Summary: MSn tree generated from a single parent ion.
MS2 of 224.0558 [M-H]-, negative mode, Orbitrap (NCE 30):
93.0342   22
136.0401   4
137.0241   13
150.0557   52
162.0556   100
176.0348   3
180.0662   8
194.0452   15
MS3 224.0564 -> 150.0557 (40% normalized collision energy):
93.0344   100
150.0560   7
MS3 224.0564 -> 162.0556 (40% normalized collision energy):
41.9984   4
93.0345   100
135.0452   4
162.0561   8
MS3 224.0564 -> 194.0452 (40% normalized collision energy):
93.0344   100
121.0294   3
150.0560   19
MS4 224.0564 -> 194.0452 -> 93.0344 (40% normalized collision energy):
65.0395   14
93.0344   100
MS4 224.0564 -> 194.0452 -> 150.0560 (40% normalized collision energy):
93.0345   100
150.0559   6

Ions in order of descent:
C10H10NO5- -(C2H2O3)-> C8H8NO2-
C10H10NO5- -(CH2O3)-> C9H8NO2-
C10H10NO5- -(CH2O)-> C9H8NO4- -(C3H3NO3)-> C6H5O-
C10H10NO5- -(CH2O)-> C9H8NO4- -(CO2)-> C8H8NO2-
1. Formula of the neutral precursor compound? C10H11NO5
2. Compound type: Benzoic acids and derivatives
3. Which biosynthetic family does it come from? Amino acids and Peptides > Small peptides
4. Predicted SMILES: O=C(NC(CO)C(=O)O)c1ccccc1O
5. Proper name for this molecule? Madurastatin B2
6. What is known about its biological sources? Actinomadura madurae
